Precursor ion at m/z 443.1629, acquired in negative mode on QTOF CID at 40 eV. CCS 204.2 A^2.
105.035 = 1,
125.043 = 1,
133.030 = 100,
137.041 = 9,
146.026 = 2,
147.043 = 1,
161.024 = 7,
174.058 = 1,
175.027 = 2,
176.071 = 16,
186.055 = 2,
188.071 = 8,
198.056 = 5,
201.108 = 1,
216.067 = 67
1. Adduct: [M+HCOO]-
2. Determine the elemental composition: C22H23FN2O4
3. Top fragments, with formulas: 216.067 C12H10NO3-, 188.071 C11H10NO2-, 176.071 C10H10NO2-, 137.041 C8H6FO-, 133.030 C8H5O2-
4. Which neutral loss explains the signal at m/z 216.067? C11H14FNO3
5. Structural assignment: O=C(NC1CC1)c1cccc(OCC(=O)N2CCOC(c3ccc(F)cc3)C2)c1
